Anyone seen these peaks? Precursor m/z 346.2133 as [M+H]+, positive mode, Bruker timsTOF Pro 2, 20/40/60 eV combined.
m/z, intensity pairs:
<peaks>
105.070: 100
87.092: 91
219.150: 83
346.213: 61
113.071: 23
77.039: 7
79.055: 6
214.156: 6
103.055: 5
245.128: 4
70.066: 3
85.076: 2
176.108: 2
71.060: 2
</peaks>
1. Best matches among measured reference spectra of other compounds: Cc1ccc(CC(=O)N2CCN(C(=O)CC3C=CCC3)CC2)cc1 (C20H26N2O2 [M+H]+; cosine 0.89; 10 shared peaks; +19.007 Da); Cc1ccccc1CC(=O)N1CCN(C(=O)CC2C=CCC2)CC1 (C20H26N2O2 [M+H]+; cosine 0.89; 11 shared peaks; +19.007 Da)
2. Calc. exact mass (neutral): 345.2052
3. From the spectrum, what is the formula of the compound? C19H27N3O3
4. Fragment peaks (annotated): 219.150 C13H19N2O+, 214.156 C10H20N3O2+, 113.071 C5H9N2O+, 105.070 C8H9+, 103.055 C8H7+, 87.092 C4H11N2+, 79.055 C6H7+, 77.039 C6H5+
5. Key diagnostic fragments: 77.039 = phenyl
6. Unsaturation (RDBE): 8
7. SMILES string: C1CN(C(=O)NCC2CCCO2)CCN1C(=O)Cc1ccccc1C
